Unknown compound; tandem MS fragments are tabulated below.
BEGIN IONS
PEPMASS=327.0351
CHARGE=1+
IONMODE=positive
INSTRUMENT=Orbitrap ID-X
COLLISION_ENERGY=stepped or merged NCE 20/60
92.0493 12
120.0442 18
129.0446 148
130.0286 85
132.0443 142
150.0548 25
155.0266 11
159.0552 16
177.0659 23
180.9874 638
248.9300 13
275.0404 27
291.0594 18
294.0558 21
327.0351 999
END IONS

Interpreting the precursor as [M+H]+ gives M = 327.0351 - 1.0073, i.e. 326.0278 Da.
Taking C17H11ClN2OS from the 50 candidates at 5 ppm (-0.7 ppm error, RDBE 13).
Fragment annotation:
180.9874 C9H6ClS+, loss of C8H6N2O
130.0286 C8H4NO+, loss of C9H8ClNS
129.0446 C8H5N2+, loss of C9H7ClOS
Structure: O=c1nc(Cc2csc3ccc(Cl)cc23)[nH]c2ccccc12 (C17H11ClN2OS).
